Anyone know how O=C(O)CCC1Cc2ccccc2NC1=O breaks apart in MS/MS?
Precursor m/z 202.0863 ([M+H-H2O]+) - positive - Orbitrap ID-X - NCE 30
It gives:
tall: m/z 132.044 [C8H6NO+] 174.091 [C11H12NO+]
medium: m/z 146.060 [C9H8NO+] 146.096 [C10H12N+] 158.060 [C10H8NO+]
short: m/z 118.065 [C8H8N+] 202.086 [C12H12NO2+]
